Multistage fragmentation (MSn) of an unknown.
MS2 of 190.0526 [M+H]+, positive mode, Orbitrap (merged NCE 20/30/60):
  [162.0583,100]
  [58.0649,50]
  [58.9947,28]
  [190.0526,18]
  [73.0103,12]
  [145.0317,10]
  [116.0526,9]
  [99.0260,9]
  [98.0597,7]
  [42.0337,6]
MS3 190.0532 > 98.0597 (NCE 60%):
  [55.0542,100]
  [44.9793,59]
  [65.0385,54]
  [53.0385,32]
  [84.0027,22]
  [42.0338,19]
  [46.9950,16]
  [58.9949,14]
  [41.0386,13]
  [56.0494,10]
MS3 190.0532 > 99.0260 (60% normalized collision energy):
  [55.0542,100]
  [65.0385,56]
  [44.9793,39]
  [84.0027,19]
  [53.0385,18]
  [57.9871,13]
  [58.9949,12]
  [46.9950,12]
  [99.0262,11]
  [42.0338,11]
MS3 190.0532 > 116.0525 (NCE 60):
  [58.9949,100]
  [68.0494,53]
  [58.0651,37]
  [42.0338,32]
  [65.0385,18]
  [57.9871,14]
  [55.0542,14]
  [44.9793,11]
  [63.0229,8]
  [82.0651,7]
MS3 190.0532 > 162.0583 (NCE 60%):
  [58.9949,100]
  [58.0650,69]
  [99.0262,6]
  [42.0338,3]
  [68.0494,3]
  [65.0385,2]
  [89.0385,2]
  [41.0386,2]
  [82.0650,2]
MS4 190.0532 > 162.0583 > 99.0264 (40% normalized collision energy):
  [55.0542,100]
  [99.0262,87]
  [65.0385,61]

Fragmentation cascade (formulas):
C7H12NO3S+ -(C2H4O2S)-> C5H8NO+
C7H12NO3S+ -(C2H5NO3)-> C5H7S+
C7H12NO3S+ -(C2H2O3)-> C5H10NS+
C7H12NO3S+ -(CO)-> C6H12NO2S+ -(CH5NO2)-> C5H7S+
Formula	C7H11NO3S
Name	(3S)-6,6-dimethyl-5-oxothiomorpholine-3-carboxylic acid
Smiles	CC1(C)SCC(C(=O)O)NC1=O
